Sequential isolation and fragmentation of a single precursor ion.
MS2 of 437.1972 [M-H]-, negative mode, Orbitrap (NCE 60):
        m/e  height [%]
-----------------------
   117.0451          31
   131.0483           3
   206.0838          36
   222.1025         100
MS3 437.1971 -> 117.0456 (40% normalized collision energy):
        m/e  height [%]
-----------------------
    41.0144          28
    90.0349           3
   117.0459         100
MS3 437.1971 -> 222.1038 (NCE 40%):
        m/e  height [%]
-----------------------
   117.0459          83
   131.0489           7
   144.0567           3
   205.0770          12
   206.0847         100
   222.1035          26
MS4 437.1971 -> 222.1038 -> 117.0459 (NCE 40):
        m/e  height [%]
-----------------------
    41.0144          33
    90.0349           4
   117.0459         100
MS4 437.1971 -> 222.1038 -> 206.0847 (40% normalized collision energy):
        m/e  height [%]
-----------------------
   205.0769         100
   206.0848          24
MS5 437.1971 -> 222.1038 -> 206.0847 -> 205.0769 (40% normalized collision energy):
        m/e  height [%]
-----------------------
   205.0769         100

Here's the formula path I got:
C27H25N4O2- -(C20H20N2O2)-> C7H5N2-
C27H25N4O2- -(C13H13NO2)-> C14H12N3- -(C7H7N)-> C7H5N2-
C27H25N4O2- -(C13H13NO2)-> C14H12N3- -(H2N)-> C14H10N2- -(H)-> C14H9N2-
Question: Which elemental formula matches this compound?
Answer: C27H26N4O2
Question: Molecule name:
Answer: N-[1H-benzimidazol-2-yl(phenyl)methyl]-2-[1-(2-methoxyethyl)-1H-indol-3-yl]acetamide
Question: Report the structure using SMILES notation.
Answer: O=C(Cc1cn(CCOC)c2ccccc12)NC(c1ccccc1)c1nc2ccccc2[nH]1
